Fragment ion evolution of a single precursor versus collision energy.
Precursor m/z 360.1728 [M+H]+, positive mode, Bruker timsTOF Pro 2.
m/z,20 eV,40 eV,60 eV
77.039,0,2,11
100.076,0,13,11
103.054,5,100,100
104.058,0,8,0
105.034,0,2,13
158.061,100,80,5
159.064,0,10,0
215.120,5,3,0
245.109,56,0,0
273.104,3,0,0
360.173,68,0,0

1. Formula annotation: C19H22FN3O3
2. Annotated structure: O=C(C1CC(F)CN1Cc1ncc(-c2ccccc2)o1)N1CCOCC1
